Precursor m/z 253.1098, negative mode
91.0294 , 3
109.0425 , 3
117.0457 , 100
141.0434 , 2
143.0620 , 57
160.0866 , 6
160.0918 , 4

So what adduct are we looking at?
[M-H]-
Formula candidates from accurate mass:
C14H14N4O (+1.2 ppm), C10H22O5S (-6.8 ppm), C8H16F2N4O3 (-7.8 ppm); 16 CHNOPSFCl formulas within 10 ppm
Which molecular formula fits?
C14H14N4O
Name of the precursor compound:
N-[1-(1H-1,3-benzodiazol-2-yl)ethyl]-1H-pyrrole-2-carboxamide
Best-matching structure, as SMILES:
CC(NC(=O)c1ccc[nH]1)c1nc2ccccc2[nH]1
Which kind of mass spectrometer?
Bruker timsTOF Pro 2
Collision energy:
60 eV
CCS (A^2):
159.6
